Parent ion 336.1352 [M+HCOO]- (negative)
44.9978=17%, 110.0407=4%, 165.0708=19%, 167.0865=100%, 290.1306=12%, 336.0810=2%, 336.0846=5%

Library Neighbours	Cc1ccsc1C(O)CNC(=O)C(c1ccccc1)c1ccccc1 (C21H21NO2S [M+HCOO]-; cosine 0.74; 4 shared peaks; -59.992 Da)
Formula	C18H17N3O
Groups	amide, benzene ring, pyrazole
Smiles	Cn1cc(NC(=O)C(c2ccccc2)c2ccccc2)cn1
Instrument	Orbitrap ID-X, MSn scans merged into one pseudo-MS2
Collision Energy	stepped or merged NCE 15/20/40/60
